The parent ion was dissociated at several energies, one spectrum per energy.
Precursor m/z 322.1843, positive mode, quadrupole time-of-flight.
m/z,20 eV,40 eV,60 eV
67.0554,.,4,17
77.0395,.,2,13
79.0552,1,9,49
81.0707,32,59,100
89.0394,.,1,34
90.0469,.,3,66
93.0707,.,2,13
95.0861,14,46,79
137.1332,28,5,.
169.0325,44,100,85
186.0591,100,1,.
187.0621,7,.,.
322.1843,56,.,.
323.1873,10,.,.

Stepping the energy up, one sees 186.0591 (C8H12NO2S+) lose its lead to 81.0707 (C6H9+).
Ion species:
[M+H]+
Deduce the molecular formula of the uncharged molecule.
C18H27NO2S
Tentative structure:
C1CCCC2(C1)CCCC2NCc1cccc(S(C)(=O)=O)c1
